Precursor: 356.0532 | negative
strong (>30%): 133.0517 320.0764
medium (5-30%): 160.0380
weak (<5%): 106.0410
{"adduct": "[M+Cl]-", "formula": "C14H10F3N5O", "smiles": "O=C(Nc1cccc(C(F)(F)F)c1)Nc1cccn2ncnc12", "name": "3-{[1,2,4]TRIAZOLO[1,5-A]PYRIDIN-8-YL}-1-[3-(TRIFLUOROMETHYL)PHENYL]UREA", "instrument": "Orbitrap ID-X", "collision_energy": "NCE 15/20/60 merged"}
